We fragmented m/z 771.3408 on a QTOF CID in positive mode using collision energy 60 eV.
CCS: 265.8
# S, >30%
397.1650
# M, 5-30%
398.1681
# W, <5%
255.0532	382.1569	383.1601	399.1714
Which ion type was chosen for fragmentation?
[2M+Na]+
What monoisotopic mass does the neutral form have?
374.1754
What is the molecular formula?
C19H23FN4O3
Top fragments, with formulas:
397.1650 C19H23FN4NaO3+
